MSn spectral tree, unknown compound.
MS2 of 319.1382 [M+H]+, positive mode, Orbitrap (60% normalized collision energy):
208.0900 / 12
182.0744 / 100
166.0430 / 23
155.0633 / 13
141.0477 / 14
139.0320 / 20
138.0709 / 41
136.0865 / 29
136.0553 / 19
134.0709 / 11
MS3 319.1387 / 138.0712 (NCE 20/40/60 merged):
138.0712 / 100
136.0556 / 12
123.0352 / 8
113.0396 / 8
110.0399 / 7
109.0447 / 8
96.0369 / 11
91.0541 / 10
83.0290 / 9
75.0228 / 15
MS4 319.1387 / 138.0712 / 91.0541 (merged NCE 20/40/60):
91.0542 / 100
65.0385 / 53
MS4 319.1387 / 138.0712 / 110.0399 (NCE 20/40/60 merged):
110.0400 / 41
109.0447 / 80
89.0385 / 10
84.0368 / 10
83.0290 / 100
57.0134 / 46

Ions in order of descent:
C16H20FN4S+, minus C8H11N3S gives C8H9FN+, minus CH2FN gives C7H7+
C16H20FN4S+, minus C8H11N3S gives C8H9FN+, minus C2H4 gives C6H5FN+
Formula: C16H19FN4S
Smiles: CSc1ncc(C)c(N2CCN(c3ccc(F)cc3)CC2)n1
